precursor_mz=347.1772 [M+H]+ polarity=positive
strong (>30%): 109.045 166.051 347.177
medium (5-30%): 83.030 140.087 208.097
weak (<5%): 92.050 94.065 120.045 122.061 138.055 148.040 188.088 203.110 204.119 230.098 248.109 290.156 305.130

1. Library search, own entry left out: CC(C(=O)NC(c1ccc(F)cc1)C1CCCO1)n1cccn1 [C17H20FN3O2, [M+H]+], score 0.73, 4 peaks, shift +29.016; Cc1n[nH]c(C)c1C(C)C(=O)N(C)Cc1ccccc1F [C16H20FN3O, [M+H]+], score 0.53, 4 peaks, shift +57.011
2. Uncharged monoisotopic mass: 346.1693
3. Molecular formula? C19H23FN2O3
4. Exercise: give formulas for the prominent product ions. 208.097 C11H14NO3+, 166.051 C8H8NO3+, 109.045 C7H6F+
5. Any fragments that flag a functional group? 109.045 = fluorobenzyl
6. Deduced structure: Cc1[nH]c(C(=O)N(C)Cc2ccccc2F)c(C)c1C(=O)OC(C)C
7. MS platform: Bruker timsTOF Pro 2
8. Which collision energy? 20/40/60 eV combined
9. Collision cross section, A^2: 184.1
